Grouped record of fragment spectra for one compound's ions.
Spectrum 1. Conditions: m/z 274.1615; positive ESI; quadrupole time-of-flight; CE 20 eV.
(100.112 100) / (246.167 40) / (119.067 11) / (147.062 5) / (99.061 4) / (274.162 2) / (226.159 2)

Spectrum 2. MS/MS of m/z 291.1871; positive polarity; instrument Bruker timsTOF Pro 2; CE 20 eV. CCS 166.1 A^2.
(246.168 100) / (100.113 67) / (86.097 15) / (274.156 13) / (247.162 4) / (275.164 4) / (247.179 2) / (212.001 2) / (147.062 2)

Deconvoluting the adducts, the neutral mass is 290.1808 from 274.1615 as [M+H-NH3]+; 290.1798 from 291.1871 as [M+H]+.
Q: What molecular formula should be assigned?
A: C14H24F2N2O2
Q: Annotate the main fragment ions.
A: from the [M+H-NH3]+ precursor, 246.167 C13H22F2NO+; 147.062 C7H9F2O+; 119.067 C6H9F2+; 100.112 C6H14N+; 99.061 C6H8F+
Q: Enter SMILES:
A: CCC(NC(=O)C1CCC(F)(F)CC1)(C(N)=O)C(C)C
